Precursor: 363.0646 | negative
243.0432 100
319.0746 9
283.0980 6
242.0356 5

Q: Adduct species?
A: [M-H]-
Q: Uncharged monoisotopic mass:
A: 364.0727
Q: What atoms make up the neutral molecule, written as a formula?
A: C19H13ClN4O2
Q: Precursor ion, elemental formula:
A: C19H12ClN4O2-
Q: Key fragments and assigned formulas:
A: 319.0746 C18H12ClN4-; 283.0980 C18H11N4-; 243.0432 C12H8ClN4-
Q: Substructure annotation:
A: carboxylic acid, aniline nitrogen, benzene ring, imidazole, aryl chloride
Q: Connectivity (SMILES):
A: O=C(O)c1cccc(Nc2c(-c3cccc(Cl)c3)nc3cnccn23)c1
Q: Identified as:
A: 3-{[2-(3-chlorophenyl)imidazo[1,2-a]pyrazin-3-yl]amino}benzoic acid
Q: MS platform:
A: Orbitrap ID-X
Q: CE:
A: NCE 45%
